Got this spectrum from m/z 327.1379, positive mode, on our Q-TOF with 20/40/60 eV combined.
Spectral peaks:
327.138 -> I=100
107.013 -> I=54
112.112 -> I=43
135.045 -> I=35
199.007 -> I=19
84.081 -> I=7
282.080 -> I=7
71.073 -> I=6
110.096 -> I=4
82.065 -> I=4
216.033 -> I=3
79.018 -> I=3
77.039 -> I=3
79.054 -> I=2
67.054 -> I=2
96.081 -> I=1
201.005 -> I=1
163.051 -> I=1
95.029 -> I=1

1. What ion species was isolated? [M+H]+
2. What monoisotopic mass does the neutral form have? 326.1300
3. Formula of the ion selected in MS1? C15H23N2O4S+
4. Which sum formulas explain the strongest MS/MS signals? 199.007 C8H7O4S+; 135.045 C8H7O2+; 112.112 C7H14N+; 107.013 C6H3O2+; 84.081 C5H10N+
5. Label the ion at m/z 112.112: C7H14N+
6. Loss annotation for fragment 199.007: C7H16N2
7. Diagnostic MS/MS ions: 77.039 = phenyl
8. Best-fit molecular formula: C15H22N2O4S
9. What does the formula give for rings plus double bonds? 6
10. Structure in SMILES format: CN(C)C1CCCC1NS(=O)(=O)c1cccc2c1OCCO2
